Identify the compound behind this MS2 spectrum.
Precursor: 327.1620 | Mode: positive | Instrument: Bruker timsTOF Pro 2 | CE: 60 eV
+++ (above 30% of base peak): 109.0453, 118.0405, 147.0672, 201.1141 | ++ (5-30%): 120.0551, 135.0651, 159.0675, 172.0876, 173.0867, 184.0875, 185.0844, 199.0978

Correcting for [M+H]+, the parent compound comes out at 327.1620 - 1.0073 = 326.1547 Da.
41 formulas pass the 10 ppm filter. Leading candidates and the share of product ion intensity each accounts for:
C18H19FN4O +1.3 ppm, 91%
C11H16F2N10 +6.1 ppm, 91%
C15H23FN4OS -9.0 ppm, 89%
Although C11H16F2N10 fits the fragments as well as C18H19FN4O does, the formula is C18H19FN4O (+1.3 ppm, RDBE 11).
Formulas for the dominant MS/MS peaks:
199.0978 C11H11N4+, loss of C7H9FO
120.0551 C6H6N3+, loss of C12H14FNO
118.0405 C6H4N3+, loss of C12H16FNO
109.0453 C7H6F+, loss of C11H14N4O; fluorobenzyl
Bond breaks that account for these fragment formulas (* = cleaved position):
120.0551 *c1ncnc2[nH]ccc12
118.0405 *c1ncnc2[nH]ccc12
109.0453 *Cc1ccc(F)cc1
We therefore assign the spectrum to OCC1(Cc2ccc(F)cc2)CCN(c2ncnc3[nH]ccc23)C1, a compound of formula C18H19FN4O.
